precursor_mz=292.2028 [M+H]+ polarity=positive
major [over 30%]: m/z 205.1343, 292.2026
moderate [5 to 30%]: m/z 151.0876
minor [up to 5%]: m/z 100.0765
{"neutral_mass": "291.1947", "formula": "C16H25N3O2", "neutral_losses": "C4H9NO (morpholine) to 205.1343", "smiles": "COc1cccnc1N1CCCC(CN2CCOCC2)C1", "instrument": "Bruker timsTOF Pro 2", "collision_energy": "20 eV", "ccs": "165.2"}
